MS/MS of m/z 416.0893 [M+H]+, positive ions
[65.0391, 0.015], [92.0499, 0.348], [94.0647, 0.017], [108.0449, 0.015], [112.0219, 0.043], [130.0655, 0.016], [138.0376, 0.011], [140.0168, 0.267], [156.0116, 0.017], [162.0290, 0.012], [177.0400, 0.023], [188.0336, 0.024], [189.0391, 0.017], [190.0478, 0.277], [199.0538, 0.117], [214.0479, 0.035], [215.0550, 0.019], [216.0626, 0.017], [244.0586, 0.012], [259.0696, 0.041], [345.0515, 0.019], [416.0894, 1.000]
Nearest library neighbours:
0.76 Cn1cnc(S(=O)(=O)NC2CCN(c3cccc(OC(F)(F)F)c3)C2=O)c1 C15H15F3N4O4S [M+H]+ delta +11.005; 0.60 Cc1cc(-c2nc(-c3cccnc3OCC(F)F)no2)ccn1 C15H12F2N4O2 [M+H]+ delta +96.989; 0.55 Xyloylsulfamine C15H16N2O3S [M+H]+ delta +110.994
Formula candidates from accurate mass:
C17H16F3N3O4S (+1.6 ppm), C16H15F2N3O8 (-1.7 ppm), C12H20ClF2N7OS2 (-1.7 ppm), C12H11F2N9O6 (+4.8 ppm), C12H23ClN5O5PS (-6.2 ppm); 227 CHNOPSFCl formulas within 10 ppm
Which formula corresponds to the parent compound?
C17H16F3N3O4S
In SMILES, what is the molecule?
Cc1ccc(S(=O)(=O)NC2CCN(c3cccc(OC(F)(F)F)c3)C2=O)cn1
Identify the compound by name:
6-methyl-N-{2-oxo-1-[3-(trifluoromethoxy)phenyl]pyrrolidin-3-yl}pyridine-3-sulfonamide
MS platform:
Bruker timsTOF Pro 2
Energy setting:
20/40/60 eV combined
CCS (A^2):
185.9
